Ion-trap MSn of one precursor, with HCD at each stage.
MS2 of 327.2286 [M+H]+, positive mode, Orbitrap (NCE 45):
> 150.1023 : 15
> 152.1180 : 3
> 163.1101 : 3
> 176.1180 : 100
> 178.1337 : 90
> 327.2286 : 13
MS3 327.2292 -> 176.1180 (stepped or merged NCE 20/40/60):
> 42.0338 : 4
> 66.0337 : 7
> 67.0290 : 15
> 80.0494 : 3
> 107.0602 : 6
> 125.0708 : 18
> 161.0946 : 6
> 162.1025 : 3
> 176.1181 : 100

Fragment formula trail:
C18H27N6+ -(C8H13N3)-> C10H14N3+
Formula: C18H26N6
Smiles: CCc1c(C)nc(C)nc1N1CCN(c2nc(C)cc(C)n2)CC1
